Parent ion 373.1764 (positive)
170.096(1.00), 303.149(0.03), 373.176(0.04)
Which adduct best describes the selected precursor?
[M+H]+
Formula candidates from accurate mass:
C16H20F4N6 (+1.5 ppm), C21H20N6O (-2.0 ppm), C10H22F2N8O5 (+2.7 ppm), C17H28ClF3O3 (+3.3 ppm), C10H22F6N6O2 (-4.6 ppm); 37 CHNOPSFCl formulas within 5 ppm
What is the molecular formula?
C21H20N6O
Calculated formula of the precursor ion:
C21H21N6O+
Can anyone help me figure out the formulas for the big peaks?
170.096 C12H12N+
Annotated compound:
(2S)-2-phenyl-N-(2,3,4,9-tetrahydro-1H-carbazol-1-yl)-2-(1H-tetrazol-1-yl)acetamide
SMILES:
O=C(NC1CCCc2c1[nH]c1ccccc21)C(c1ccccc1)n1cnnn1
Which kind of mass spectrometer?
Orbitrap ID-X
CE:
NCE 15
